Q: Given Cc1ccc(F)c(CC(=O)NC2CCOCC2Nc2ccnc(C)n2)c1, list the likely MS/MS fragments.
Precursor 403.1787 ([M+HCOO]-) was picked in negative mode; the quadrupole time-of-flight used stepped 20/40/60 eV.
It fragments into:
108.056 (0.03), 123.062 (0.20), 134.073 (0.04), 207.125 (0.29), 233.104 (0.26), 337.166 (0.08), 357.173 (1.00)
